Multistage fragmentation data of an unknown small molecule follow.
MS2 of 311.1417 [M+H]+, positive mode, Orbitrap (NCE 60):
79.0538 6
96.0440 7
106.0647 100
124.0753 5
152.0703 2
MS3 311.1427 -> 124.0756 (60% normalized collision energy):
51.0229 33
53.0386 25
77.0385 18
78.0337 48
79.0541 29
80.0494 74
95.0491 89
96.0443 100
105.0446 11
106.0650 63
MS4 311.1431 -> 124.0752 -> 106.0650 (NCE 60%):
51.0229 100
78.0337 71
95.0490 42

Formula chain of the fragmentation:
C15H23N2O3S+ -(C8H13NO2S)-> C7H10NO+ -(H2O)-> C7H8N+
Question: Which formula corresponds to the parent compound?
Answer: C15H22N2O3S
Question: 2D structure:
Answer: CCc1cccnc1C(=O)N1CCCC(S(C)(=O)=O)CC1
